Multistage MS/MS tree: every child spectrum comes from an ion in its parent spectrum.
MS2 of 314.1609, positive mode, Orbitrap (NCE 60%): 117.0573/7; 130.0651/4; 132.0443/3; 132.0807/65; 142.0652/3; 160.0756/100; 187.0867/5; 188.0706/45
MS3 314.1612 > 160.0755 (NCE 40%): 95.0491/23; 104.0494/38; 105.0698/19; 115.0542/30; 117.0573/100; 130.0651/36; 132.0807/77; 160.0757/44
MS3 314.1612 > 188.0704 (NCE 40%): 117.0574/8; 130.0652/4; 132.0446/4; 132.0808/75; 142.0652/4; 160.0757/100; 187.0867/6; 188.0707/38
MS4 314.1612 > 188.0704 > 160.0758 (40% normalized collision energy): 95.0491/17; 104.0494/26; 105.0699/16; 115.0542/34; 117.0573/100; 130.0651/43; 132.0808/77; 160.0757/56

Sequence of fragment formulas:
C16H20N5O2+ -(C6H10N4O)-> C10H10NO+
C16H20N5O2+ -(C5H10N4)-> C11H10NO2+ -(CO)-> C10H10NO+
What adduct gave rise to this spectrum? [M+H]+
Composition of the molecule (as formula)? C16H19N5O2
What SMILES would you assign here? C1CCC(=O)N1c1ccccc1C(=O)NC(C)c1nncn1C
